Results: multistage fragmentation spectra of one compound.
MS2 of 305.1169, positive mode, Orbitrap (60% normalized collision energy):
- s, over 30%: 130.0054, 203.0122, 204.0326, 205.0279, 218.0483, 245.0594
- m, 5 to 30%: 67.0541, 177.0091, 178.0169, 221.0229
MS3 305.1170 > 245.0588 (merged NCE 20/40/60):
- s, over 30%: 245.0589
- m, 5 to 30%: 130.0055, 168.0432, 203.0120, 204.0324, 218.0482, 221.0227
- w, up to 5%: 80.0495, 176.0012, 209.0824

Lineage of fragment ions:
C15H18ClN4O+ -(C3H8O)-> C12H10ClN4+
adduct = [M+H]+
formula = C15H17ClN4O
smiles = CC(O)CC1CCCN1c1nc2cc(Cl)ccn2c1C#N
